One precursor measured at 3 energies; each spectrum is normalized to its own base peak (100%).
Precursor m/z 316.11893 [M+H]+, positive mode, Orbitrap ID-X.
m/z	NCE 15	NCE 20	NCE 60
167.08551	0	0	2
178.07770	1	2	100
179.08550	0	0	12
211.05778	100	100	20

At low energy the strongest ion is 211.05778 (C14H11S+), but at high energy 178.07770 (C14H10+) outgrows it.
1. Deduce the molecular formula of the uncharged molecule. C18H21NS2
2. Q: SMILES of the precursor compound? CN(C)CCSC1c2ccccc2CSc2ccccc21
